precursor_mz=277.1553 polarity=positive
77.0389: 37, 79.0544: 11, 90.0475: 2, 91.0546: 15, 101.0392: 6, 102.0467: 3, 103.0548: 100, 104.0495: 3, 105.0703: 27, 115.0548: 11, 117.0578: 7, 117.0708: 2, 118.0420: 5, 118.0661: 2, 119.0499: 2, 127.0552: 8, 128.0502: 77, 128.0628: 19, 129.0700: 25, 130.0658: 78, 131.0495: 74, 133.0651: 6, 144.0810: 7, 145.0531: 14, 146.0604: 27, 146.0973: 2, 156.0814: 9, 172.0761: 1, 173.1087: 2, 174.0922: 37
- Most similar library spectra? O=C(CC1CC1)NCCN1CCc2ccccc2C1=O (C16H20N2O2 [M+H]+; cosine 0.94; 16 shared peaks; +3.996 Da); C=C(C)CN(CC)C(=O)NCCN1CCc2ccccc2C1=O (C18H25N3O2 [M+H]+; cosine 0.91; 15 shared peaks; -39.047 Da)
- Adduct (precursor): [M+H]+
- Top-ranked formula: C15H20N2O3
- Peak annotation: 130.0658 C9H8N+; 128.0502 C9H6N+; 103.0548 C8H7+
- Diagnostic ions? 91.0546 = benzyl/tropylium, 77.0389 = phenyl
- Calculate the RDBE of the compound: 7
- What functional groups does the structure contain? amide, lactam, benzene ring
- Structure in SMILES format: CCOCC(=O)NCCN1CCc2ccccc2C1=O
- Instrument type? Bruker timsTOF Pro 2
- Collision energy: 60 eV
- CCS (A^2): 164.8
